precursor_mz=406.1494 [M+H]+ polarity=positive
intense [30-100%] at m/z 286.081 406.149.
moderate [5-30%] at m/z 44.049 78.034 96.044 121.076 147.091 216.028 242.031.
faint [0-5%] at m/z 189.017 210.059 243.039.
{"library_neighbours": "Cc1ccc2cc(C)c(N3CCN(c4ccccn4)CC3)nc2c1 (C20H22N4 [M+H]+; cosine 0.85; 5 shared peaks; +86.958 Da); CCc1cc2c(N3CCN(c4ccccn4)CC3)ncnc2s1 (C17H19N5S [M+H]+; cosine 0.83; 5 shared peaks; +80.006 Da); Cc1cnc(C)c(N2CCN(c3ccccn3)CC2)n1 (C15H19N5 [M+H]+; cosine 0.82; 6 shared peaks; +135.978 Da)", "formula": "C22H20FN5S", "precursor_ion": "C22H21FN5S+", "smiles": "Cc1sc2ncnc(N3CCN(c4ccccn4)CC3)c2c1-c1ccc(F)cc1", "instrument": "Orbitrap ID-X, MSn scans merged into one pseudo-MS2", "collision_energy": "merged NCE 20/40/45/60"}
